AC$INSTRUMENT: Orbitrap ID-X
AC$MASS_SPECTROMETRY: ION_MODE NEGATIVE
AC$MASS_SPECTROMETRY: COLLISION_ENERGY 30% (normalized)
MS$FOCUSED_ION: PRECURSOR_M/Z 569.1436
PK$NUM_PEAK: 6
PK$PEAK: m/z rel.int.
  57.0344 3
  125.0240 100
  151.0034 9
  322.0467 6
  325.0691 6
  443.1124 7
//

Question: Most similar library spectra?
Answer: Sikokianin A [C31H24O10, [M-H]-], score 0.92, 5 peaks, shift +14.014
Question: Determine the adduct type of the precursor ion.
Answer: [M-H]-
Question: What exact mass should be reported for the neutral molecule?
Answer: 570.1526
Question: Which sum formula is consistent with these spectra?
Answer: C32H26O10
Question: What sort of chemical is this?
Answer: Flavonoids / Biflavonoids and polyflavonoids
Question: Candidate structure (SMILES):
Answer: COc1ccc(C2Oc3cc(O)cc(O)c3C(=O)C2C2C(=O)c3c(O)cc(O)cc3OC2c2ccc(OC)cc2)cc1
Question: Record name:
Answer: (-)-CHAMAEJASMENIN B
Question: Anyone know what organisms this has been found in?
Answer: Stellera chamaejasme, Wikstroemia sikokiana, Wikstroemia indica
